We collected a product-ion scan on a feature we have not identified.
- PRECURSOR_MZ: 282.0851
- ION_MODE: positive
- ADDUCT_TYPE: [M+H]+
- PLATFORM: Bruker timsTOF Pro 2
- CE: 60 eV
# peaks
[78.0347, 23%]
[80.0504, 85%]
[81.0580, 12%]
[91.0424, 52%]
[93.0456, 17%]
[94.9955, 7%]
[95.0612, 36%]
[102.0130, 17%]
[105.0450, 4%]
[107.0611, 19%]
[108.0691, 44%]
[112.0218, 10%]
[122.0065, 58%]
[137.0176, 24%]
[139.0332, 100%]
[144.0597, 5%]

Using [M+H]+, the arithmetic 282.0851 - 1.0073 gives 281.0778 Da for M.
Candidate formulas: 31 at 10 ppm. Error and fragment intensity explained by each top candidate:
C11H15N5S2 +3.3 ppm, 100%
C13H13F2N3S -7.1 ppm, 100%
C13H16ClN3S +8.8 ppm, 100%
Tie-break: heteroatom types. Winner C11H15N5S2 (+3.3 ppm, RDBE 7); runner-up C13H13F2N3S needs more element kinds.
Fragments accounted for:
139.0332 C6H7N2S+, loss of C5H9N3S
137.0176 C6H5N2S+, loss of C5H11N3S
122.0065 C6H4NS+, loss of C5H12N4S
108.0691 C6H8N2+, loss of C5H8N3S2
95.0612 C5H7N2+, loss of C6H9N3S2
91.0424 C6H5N+, loss of C5H11N4S2
80.0504 C5H6N+, loss of C6H10N4S2
Fragments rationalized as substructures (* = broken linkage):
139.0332 *SCc1cccc(N)n1
137.0176 *SCc1cccc(N)n1
122.0065 *SCc1cccc(*)n1
108.0691 *Cc1cccc(N)n1
Pretty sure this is C(Sc1nnc(NCCC)s1)c1cccc(N)n1 - formula checks out as C11H15N5S2.
